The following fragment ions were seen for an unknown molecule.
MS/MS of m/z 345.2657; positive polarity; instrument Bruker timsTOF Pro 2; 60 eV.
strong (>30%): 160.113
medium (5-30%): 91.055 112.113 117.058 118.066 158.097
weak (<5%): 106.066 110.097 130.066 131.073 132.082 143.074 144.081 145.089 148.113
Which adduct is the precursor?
[M+H]+
Which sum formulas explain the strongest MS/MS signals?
160.113 C11H14N+, 158.097 C11H12N+, 132.082 C9H10N+, 130.066 C9H8N+, 118.066 C8H8N+, 117.058 C8H7N+, 112.113 C7H14N+, 91.055 C7H7+
Suggest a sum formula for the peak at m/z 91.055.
C7H7+
Which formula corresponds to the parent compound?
C20H32N4O
Degree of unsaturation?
7
Identify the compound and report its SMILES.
CCN1CCC(N(C)C(=O)NCc2ccccc2N2CCCC2)CC1
